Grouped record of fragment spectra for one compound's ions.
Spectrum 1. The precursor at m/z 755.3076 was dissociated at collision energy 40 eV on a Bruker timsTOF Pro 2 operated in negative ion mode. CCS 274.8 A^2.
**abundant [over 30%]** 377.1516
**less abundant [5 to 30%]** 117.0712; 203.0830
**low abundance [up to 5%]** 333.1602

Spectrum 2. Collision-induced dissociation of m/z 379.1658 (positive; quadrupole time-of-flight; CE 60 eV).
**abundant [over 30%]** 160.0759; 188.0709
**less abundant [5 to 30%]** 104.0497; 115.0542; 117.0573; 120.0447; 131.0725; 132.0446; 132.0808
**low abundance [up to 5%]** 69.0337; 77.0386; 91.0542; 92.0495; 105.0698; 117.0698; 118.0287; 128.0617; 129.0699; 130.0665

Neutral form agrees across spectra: 378.1574 from 755.3076 as [2M-H]-, 378.1585 from 379.1658 as [M+H]+.
Proposed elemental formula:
C22H22N2O4
Major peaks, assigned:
from the [2M-H]- precursor, 377.1516 C22H21N2O4-; 333.1602 C21H21N2O2-; 203.0830 C11H11N2O2-; 117.0712 C9H9-
Propose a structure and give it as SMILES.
O=C(O)C1CN(C(=O)c2ccc(N3CCCC3=O)cc2)CC1c1ccccc1
